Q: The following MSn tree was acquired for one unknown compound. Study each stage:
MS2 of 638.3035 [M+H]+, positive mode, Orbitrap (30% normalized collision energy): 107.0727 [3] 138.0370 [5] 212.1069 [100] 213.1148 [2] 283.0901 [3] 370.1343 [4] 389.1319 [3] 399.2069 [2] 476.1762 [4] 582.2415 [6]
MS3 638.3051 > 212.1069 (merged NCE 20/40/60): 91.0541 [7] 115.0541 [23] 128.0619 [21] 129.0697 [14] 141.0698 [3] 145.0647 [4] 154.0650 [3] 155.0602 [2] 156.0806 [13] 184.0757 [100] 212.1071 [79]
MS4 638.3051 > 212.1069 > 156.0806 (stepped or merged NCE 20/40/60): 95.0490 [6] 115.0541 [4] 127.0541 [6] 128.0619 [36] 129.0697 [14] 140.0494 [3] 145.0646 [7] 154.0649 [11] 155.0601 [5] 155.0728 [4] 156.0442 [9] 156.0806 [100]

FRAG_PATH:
C38H44N3O4S+ -(C24H30N2O3S)-> C14H14NO+ -(C3H4O)-> C11H10N+
- Give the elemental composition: C38H43N3O4S
- Any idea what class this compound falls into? Pyridines and derivatives / Phenylpyridines
- Assigned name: Fiboflapon
- Enter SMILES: c1(-c2ccc(Cn3c(CC(C)(C)C(=O)O)c(SC(C)(C)C)c4cc(OCc5ccc(C)cn5)ccc43)cc2)ccc(OCC)nc1
